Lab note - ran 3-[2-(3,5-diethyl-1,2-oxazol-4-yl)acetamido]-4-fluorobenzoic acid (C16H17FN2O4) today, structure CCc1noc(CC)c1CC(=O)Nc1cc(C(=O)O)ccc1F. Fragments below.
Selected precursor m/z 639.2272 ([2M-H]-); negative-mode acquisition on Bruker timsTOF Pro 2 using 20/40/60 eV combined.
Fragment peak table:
S (> 30 %): [319.110 [C16H16FN2O4-]]
M (5–30 %): [172.077; 118.030 [C7H4NO-]]
W (≤ 5 %): [244.060; 83.050; 216.067]
